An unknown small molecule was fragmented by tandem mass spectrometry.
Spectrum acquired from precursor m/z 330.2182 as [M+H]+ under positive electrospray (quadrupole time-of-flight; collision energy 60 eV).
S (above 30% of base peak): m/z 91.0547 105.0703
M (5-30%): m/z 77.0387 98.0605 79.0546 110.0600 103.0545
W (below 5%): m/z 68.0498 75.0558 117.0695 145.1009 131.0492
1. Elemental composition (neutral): C19H27N3O2
2. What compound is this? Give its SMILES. Cc1noc(C)c1CN(C)C(=O)NC(C)C(C)(C)c1ccccc1
3. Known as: 3-[(3,5-dimethyl-1,2-oxazol-4-yl)methyl]-3-methyl-1-(3-methyl-3-phenylbutan-2-yl)urea
